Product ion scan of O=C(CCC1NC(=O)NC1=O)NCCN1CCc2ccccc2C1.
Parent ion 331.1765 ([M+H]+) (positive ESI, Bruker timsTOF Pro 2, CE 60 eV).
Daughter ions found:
Peak: 98.060 / 100 C5H8NO+ | Peak: 83.061 / 56 C4H7N2+ | Peak: 153.067 / 53 C7H9N2O2+ | Peak: 127.087 / 29 C6H11N2O+ | Peak: 82.029 / 27 C4H4NO+ | Peak: 109.040 / 25 C5H5N2O+ | Peak: 84.045 / 22 C4H6NO+ | Peak: 117.070 / 21 C9H9+ | Peak: 125.071 / 16 C6H9N2O+ | Peak: 134.096 / 15 C9H12N+ | Peak: 105.070 / 14 C8H9+ | Peak: 113.035 / 14 C4H5N2O2+
Collision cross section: 172.5
